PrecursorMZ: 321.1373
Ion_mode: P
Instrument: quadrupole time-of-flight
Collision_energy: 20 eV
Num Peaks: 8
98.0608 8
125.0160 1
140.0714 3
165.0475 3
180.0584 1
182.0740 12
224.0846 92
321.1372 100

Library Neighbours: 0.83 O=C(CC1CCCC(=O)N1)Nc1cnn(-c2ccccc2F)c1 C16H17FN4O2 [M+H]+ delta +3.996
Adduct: [M+H]+
Formula: C17H21ClN2O2
Name: 6-(2-{3-[(2-chlorophenyl)methyl]azetidin-1-yl}-2-oxoethyl)piperidin-2-one
Smiles: O=C1CCCC(CC(=O)N2CC(Cc3ccccc3Cl)C2)N1
